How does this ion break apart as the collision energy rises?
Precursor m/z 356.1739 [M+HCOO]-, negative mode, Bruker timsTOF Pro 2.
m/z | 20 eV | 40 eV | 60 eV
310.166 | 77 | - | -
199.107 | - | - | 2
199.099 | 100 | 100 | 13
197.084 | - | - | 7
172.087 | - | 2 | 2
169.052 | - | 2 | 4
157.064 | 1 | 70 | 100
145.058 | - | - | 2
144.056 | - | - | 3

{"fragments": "310.166 C17H20N5O-, 199.099 C11H11N4-", "formula": "C17H21N5O", "smiles": "O=C(NCC1CCC1)N1CCn2c(nnc2-c2ccccc2)C1"}
